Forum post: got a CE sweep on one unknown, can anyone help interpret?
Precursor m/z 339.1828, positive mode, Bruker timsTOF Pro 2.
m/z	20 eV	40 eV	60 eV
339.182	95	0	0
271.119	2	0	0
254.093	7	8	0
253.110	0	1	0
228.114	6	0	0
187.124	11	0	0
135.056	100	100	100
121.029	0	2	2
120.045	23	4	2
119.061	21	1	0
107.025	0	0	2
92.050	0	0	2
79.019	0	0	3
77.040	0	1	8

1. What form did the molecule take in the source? [M+H]+
2. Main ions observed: 187.124 C12H15N2+; 135.056 C7H7N2O+; 120.045 C7H6NO+; 119.061 C7H7N2+
3. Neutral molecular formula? C19H22N4O2
4. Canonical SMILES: O=C(NC1CCCC1)c1ccc(NC(=O)c2cc3n(n2)CCC3)cc1
